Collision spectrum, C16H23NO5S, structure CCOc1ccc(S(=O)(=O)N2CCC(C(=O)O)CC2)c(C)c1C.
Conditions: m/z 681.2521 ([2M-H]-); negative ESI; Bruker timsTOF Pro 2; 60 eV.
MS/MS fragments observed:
large, over 30%:
213.059 / 296.133 / 340.122
medium, 5 to 30%:
184.020 / 212.039 / 228.068
small, up to 5%:
120.058 / 148.043 / 148.075
Ion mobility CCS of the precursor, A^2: 241.1
